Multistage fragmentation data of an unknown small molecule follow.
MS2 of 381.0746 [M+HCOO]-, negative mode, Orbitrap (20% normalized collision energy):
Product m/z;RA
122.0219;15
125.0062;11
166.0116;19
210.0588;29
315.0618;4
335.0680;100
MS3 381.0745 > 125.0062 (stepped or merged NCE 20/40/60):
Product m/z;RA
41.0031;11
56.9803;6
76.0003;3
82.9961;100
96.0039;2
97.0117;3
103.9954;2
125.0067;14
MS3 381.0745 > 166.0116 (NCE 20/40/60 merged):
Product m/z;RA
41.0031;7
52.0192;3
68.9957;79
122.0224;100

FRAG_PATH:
C14H16F3N2O5S- -(C8H11F3N2O4)-> C6H5OS-
1. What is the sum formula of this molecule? C13H15F3N2O3S
2. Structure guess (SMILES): O=C(CC(=O)N1CCOC(c2cccs2)C1)NCC(F)(F)F
3. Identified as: 3-oxo-3-[2-(thiophen-2-yl)morpholin-4-yl]-N-(2,2,2-trifluoroethyl)propanamide
